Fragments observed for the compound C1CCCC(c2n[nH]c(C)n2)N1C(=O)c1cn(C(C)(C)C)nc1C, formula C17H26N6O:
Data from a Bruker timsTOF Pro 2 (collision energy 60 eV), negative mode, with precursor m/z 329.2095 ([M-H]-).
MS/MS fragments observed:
major (above 30% of base peak): 148.0885,81.0456,95.0491,132.0563,121.0660
moderate (5-30%): 91.0295,137.1077,165.1146
